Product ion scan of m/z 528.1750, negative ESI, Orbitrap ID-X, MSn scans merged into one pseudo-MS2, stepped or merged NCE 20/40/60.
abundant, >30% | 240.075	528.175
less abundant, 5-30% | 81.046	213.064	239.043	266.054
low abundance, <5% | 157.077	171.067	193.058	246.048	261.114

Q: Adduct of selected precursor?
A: [M-H]-
Q: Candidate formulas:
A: C23H38Cl2FNO5S (-1.7 ppm), C21H32Cl2F3N5O3 (-2.2 ppm), C21H30F2N7O3PS (-2.6 ppm), C28H22F3N7O (-2.9 ppm); 211 CHNOPSFCl formulas within 5 ppm
Q: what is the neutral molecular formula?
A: C28H22F3N7O
Q: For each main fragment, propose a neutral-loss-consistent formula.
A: 240.075 C11H9F3N3-; 239.043 C11H6F3N2O-; 81.046 C4H5N2-
Q: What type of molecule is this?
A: Benzenoids > Benzene and substituted derivatives > Anilides
Q: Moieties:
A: amide, aniline nitrogen, benzene ring, pyridine, imidazole, pyrimidine, trifluoromethyl
Q: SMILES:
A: Cc1cn(-c2cc(NC(=O)c3ccc(C)c(Nc4nccc(-c5cccnc5)n4)c3)cc(C(F)(F)F)c2)cn1
Q: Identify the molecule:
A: Nilotinib
